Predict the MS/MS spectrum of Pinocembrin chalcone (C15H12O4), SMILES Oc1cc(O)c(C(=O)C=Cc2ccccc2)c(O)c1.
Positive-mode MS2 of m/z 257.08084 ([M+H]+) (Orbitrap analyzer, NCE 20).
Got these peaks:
Intense, > 30 %: 131.04911 [C9H7O+], 153.01816 [C7H5O4+], 257.08093 [C15H13O4+] | Faint, ≤ 5 %: 151.03910 [C8H7O3+], 173.05993
